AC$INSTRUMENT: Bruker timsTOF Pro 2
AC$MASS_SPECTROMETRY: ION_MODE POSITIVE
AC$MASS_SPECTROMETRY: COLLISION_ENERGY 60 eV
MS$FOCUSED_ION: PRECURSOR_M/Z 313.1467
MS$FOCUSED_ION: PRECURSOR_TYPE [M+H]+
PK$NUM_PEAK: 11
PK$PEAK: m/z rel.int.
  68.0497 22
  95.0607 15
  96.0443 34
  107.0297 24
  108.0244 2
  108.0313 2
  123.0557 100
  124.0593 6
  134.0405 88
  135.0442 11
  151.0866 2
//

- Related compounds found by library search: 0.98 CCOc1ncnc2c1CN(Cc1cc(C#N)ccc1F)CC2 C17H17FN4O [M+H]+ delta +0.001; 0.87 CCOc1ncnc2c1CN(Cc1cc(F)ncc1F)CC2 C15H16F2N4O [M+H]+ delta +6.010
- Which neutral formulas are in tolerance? C17H17FN4O (+2.5 ppm), C16H21FO5 (+6.8 ppm), C13H26Cl2N2O2 (+7.3 ppm); 35 CHNOPSFCl formulas within 10 ppm
- Determine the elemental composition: C17H17FN4O
- What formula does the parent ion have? C17H18FN4O+
- For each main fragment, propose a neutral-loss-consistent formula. 134.0405 C8H5FN+, 123.0557 C6H7N2O+, 107.0297 C7H4F+, 95.0607 C5H7N2+, 68.0497 C4H6N+
- double_bond_equivalents: 11
- Can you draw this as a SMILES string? CCOc1ncnc2c1CN(Cc1ccc(C#N)cc1F)CC2
